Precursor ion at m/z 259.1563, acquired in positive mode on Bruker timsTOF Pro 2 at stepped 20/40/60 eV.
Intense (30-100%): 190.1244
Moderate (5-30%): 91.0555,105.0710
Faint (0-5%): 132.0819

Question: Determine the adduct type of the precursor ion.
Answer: [M+H]+
Question: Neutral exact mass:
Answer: 258.1481
Question: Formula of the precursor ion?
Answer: C14H19N4O+
Question: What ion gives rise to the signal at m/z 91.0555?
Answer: C7H7+
Question: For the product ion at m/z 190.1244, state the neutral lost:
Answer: C2H3N3
Question: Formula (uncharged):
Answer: C14H18N4O
Question: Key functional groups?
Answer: amide; benzene ring
Question: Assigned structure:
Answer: CC(Cn1cncn1)NC(=O)CCc1ccccc1
